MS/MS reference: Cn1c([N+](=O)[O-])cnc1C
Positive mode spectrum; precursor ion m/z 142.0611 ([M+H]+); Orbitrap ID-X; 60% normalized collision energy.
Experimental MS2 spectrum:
[81.0443, 100%],[95.0600, 97%],[54.0335, 84%],[42.0336, 26%],[55.0414, 21%],[96.0678, 15%],[56.0492, 12%],[68.0491, 7%]
